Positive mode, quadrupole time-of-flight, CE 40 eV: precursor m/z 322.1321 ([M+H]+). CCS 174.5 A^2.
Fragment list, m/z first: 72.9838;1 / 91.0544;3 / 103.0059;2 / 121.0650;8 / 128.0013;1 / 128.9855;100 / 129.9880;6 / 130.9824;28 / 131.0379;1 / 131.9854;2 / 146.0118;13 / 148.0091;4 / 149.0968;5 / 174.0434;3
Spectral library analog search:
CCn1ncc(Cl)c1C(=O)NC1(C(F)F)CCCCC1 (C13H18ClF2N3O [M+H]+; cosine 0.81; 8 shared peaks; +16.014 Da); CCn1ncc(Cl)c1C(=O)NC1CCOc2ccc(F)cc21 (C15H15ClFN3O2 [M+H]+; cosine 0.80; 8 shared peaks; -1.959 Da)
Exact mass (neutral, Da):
321.1244
Formulas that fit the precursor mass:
C16H20ClN3O2 (+1.3 ppm), C12H18F3N5S (+4.1 ppm), C9H22F3N5S2 (-6.4 ppm); 46 CHNOPSFCl formulas within 10 ppm
Deduce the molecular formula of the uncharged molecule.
C16H20ClN3O2
Formula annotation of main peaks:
174.0434 C6H9ClN3O+; 149.0968 C10H13O+; 146.0118 C4H5ClN3O+; 128.9855 C4H2ClN2O+
Interpret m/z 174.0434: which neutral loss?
C10H12O
Double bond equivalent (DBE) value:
8
Inferred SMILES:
CCn1ncc(Cl)c1C(=O)NC(C)(C)c1ccccc1OC
